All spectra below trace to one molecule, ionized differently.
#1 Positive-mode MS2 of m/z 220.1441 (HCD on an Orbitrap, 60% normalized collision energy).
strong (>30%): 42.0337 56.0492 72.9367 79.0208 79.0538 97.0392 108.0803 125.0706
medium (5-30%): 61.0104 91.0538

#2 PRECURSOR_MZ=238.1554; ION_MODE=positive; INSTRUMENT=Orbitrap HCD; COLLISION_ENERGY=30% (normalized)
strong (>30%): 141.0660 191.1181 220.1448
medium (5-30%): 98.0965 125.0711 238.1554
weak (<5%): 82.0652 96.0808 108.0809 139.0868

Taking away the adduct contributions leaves 237.1474 from 220.1441 as [M+H-H2O]+, 237.1481 from 238.1554 as [M+H]+.
Q: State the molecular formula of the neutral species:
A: C12H19N3O2
Q: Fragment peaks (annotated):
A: from the [M+H-H2O]+ precursor, 125.0706 C6H9N2O+, 97.0392 C4H5N2O+, 79.0538 C6H7+, 56.0492 C3H6N+, 42.0337 C2H4N+
Q: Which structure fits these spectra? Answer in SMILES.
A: CCn1cc2c(n1)C(O)CC1(CCNCC1)O2
